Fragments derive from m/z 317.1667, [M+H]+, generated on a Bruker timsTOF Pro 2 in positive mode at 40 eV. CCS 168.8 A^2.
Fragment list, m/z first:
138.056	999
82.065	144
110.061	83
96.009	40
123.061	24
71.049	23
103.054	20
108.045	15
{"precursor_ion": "C18H22FN2O2+", "fragments": "138.056 C7H8NO2+; 96.009 C4H2NO2+; 82.065 C5H8N+", "formula": "C18H21FN2O2", "rdbe": "9", "name": "N-cyclopropyl-N-[2-(3-fluorophenyl)ethyl]-5-(propan-2-yl)-1,3-oxazole-4-carboxamide", "smiles": "CC(C)c1ocnc1C(=O)N(CCc1cccc(F)c1)C1CC1"}
